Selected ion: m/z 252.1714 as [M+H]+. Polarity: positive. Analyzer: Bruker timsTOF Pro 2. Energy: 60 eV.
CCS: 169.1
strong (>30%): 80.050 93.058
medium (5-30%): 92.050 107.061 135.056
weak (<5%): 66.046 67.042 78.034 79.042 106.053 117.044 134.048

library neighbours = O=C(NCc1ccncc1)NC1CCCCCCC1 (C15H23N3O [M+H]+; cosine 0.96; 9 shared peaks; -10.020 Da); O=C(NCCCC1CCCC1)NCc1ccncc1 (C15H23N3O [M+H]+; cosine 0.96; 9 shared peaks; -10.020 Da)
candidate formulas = C13H21N3O2 (+3.0 ppm), C11H26NO3P (-3.6 ppm), C12H26ClNO2 (-4.3 ppm), C8H22ClN7 (+6.4 ppm); 5 CHNOPSFCl formulas within 10 ppm
formula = C13H21N3O2
groups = alcohol, urea, pyridine
smiles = CC(C)(C)C(O)CNC(=O)NCc1ccncc1
